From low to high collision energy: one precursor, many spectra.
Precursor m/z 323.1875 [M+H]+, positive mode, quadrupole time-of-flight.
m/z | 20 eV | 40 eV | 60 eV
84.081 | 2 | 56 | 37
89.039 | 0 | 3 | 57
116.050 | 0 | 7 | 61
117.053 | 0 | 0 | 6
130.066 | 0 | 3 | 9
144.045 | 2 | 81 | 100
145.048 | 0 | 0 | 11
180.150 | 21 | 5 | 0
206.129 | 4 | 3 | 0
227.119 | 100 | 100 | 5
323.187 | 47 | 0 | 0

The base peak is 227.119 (C14H15N2O+) when the collision energy is low and 144.045 (C9H6NO+) when it is high.
- Give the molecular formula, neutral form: C19H22N4O
- State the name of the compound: 2-{2-[(3,5-dimethyl-1H-pyrazol-1-yl)methyl]pyrrolidine-1-carbonyl}-1H-indole
- Putative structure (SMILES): Cc1cc(C)n(CC2CCCN2C(=O)c2cc3ccccc3[nH]2)n1
